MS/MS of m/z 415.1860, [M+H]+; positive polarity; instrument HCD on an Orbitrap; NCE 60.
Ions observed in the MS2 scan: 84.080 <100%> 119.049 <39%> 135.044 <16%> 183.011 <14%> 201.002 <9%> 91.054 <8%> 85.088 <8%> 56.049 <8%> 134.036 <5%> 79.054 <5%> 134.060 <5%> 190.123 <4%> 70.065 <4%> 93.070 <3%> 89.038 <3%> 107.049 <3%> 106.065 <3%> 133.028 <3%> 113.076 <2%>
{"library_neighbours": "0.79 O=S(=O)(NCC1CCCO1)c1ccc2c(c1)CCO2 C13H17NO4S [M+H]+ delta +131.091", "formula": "C20H28F2N2O3S", "fragments": "183.011 C8H7O3S+; 119.049 C8H7O+; 91.054 C7H7+; 85.088 C5H11N+; 84.080 C5H10N+", "groups": "amide, sulfonamide, benzene ring, piperidine", "smiles": "S(=O)(=O)(c1ccc(C)c(C(=O)NCC2CCC(F)(F)CC2)c1)N1CCCCC1"}
